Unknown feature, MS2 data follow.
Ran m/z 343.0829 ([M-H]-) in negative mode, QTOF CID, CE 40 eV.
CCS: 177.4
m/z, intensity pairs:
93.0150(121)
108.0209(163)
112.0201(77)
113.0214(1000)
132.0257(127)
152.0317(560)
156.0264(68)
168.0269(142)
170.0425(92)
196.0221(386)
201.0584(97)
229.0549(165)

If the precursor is [M-H]-, then M = 343.0829 + 1.0073 = 344.0902 Da.
formula_candidates=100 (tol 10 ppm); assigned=C14H12F4N4O2; error=+1.6 ppm; rdbe=9
Annotated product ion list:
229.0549 C8H7F2N4O2-, loss of C6H4F2
196.0221 C9H4F2NO2-, loss of C5H7F2N3
168.0269 C8H4F2NO-, loss of C6H7F2N3O
152.0317 C8H4F2N-, loss of C6H7F2N3O2
113.0214 C6H3F2-, loss of C8H8F2N4O2
Substructures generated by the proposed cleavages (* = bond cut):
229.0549 *C(=O)NCC(=O)Nc1cnn(CC(F)F)c1
196.0221 *C(=O)CNC(=O)c1ccc(F)c(F)c1
168.0269 *CNC(=O)c1ccc(F)c(F)c1
113.0214 *c1ccc(F)c(F)c1
Compound: O=C(CNC(=O)c1ccc(F)c(F)c1)Nc1cnn(CC(F)F)c1; Formula: C14H12F4N4O2
